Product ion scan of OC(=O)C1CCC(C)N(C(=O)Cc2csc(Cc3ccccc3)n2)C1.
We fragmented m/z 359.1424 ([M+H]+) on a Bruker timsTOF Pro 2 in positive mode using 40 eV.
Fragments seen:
- 91.055=0.11 [C7H7+]
- 98.097=0.20 [C6H12N+]
- 126.092=0.24 [C7H12NO+]
- 144.103=0.24 [C7H14NO2+]
- 188.054=1.00 [C11H10NS+]
- 216.049=0.07 [C12H10NOS+]
- 234.059=0.03 [C12H12NO2S+]
